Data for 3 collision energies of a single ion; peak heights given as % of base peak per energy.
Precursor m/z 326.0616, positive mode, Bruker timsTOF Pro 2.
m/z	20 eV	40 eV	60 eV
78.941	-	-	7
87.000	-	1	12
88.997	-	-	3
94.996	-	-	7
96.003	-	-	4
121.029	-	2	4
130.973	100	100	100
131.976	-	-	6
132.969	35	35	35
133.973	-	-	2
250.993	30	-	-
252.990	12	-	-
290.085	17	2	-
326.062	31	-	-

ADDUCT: [M+H]+
FRAGMENTS: 290.085 C15H16NO3S+, 250.993 C12H8ClO2S+, 130.973 C5H4ClS+
FORMULA: C15H16ClNO3S
SMILES: CN(CCO)C(=O)c1ccc(OCc2ccc(Cl)s2)cc1
